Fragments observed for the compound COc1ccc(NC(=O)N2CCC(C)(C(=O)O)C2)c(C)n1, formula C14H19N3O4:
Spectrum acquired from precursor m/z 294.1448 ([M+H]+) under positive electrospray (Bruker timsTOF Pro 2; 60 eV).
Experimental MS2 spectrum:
78.034 32 C5H4N+
94.053 19 C5H6N2+
105.045 55 C6H5N2+
121.040 57 C6H5N2O+
122.048 87 C6H6N2O+
133.040 35 C7H5N2O+
150.043 100 C7H6N2O2+
165.066 28 C8H9N2O2+
CCS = 169.6
